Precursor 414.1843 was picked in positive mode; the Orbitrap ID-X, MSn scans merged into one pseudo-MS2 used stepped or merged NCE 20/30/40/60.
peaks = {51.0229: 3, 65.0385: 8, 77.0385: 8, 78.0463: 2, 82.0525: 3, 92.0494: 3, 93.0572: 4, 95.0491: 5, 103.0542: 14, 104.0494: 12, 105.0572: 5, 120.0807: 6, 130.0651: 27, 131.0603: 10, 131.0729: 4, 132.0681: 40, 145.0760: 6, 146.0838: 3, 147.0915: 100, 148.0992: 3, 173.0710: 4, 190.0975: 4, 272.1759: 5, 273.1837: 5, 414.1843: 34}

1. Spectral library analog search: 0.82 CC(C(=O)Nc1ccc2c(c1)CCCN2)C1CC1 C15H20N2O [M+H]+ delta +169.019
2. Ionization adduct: [M+H]+
3. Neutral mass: 413.1773
4. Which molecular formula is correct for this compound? C22H27N3O3S
5. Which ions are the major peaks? 147.0915 C9H11N2+; 132.0681 C8H8N2+; 131.0603 C8H7N2+; 130.0651 C9H8N+; 104.0494 C7H6N+; 103.0542 C8H7+; 77.0385 C6H5+; 65.0385 C5H5+
6. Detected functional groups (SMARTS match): aniline nitrogen; sulfonamide; urea; benzene ring
7. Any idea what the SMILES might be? O=C(Nc1ccc2c(c1)CCCN2S(=O)(=O)c1ccccc1)NC1CCCCC1
